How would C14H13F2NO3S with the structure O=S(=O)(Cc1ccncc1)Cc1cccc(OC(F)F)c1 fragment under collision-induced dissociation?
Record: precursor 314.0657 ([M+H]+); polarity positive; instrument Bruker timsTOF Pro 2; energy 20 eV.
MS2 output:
93.0578/1.00(C6H7N+) 157.0463/0.04(C8H7F2O+) 182.0964/0.06 202.1033/0.02 230.0980/0.08 250.1045/0.26 314.0663/0.90(C14H14F2NO3S+)
CCS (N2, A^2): 165.7
